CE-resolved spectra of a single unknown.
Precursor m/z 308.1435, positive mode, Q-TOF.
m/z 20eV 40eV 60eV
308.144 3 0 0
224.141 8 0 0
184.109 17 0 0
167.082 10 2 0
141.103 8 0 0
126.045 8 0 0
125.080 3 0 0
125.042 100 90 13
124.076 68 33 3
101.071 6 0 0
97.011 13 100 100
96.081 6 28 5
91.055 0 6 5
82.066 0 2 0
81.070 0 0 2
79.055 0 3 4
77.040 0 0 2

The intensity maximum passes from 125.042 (C7H9S+) at low energy to 97.011 (C5H5S+) at high energy.
- Precursor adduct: [M+H]+
- Determine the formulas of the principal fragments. 184.109 C8H14N3O2+, 125.042 C7H9S+, 124.076 C7H10NO+, 97.011 C5H5S+, 96.081 C6H10N+
- Chemical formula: C15H21N3O2S
- Which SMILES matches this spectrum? CCC(NC(=O)NC1CC(=O)N(C2CC2)C1)c1cccs1
